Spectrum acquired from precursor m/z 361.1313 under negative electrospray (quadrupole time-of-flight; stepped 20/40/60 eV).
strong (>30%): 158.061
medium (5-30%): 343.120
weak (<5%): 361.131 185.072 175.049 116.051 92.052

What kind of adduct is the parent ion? [M-H]-. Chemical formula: C20H18N4O3. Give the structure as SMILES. c1cccc(-n2nc(C(=O)Nc3ccccc3C(=O)NC)c(=O)cc2C)c1.
